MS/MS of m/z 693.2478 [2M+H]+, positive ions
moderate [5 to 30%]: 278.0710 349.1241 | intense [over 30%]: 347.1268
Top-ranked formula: C17H19ClN4O2. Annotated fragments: 347.1268 C17H20ClN4O2+. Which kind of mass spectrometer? Bruker timsTOF Pro 2. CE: 40 eV. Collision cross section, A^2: 253.1.
